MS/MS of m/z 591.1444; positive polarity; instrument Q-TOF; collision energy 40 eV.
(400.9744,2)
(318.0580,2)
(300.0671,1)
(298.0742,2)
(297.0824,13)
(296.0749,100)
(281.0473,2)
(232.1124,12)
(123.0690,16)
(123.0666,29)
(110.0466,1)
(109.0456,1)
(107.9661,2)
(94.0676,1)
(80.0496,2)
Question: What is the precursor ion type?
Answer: [2M+H]+
Question: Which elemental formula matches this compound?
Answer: C14H14FNO3S
Question: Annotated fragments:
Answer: 296.0749 C14H15FNO3S+
Question: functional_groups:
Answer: sulfone; benzene ring; pyridine; aryl fluoride
Question: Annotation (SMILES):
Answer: Cn1ccc(CS(=O)(=O)Cc2ccc(F)cc2)cc1=O
